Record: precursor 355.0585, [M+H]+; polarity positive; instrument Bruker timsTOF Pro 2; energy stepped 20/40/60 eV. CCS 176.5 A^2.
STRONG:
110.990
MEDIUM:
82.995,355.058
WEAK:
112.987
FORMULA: C15H15FN2O3S2
PRECURSOR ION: C15H16FN2O3S2+
FRAGMENTS: 112.987 C5H2FS+, 110.990 C5H3OS+, 82.995 C4H3S+
SMILES: O=C(c1ccsc1)N1CCN(S(=O)(=O)c2ccc(F)cc2)CC1
